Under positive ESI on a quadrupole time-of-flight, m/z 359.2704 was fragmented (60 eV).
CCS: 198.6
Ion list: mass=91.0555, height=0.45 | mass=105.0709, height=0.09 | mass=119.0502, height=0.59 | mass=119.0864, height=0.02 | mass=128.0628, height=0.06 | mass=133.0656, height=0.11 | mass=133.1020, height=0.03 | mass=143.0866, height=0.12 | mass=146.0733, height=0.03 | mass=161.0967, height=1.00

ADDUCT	[M+H]+
DIAGNOSTIC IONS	91.0555 = benzyl/tropylium
FORMULA	C22H34N2O2
RDBE	7
SMILES	CC(C)C(C)NC(=O)C1CCN(Cc2ccc3c(c2)CC(C)(C)O3)CC1
